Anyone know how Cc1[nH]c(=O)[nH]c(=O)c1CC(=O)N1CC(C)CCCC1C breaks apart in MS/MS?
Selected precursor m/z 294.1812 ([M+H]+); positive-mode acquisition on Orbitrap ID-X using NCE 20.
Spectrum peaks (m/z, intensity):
[128.143, 100] C8H18N+
[139.050, 23] C6H7N2O2+
[167.045, 40] C7H7N2O3+
[294.181, 31] C15H24N3O3+
